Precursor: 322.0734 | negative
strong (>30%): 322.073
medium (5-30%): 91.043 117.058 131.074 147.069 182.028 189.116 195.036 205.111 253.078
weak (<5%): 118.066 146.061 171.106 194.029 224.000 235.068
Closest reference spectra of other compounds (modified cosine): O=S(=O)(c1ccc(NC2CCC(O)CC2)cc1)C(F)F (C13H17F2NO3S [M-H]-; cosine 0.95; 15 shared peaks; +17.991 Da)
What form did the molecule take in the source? [M-H]-
Give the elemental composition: C13H16F3NO3S
Which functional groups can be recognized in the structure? sulfone; alcohol; aniline nitrogen; benzene ring; trifluoromethyl
Write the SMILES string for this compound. FC(F)(F)S(=O)(=O)c1ccc(NC2CCC(O)CC2)cc1
Which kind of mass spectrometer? Bruker timsTOF Pro 2
Collision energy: 20/40/60 eV combined
CCS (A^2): 169.6
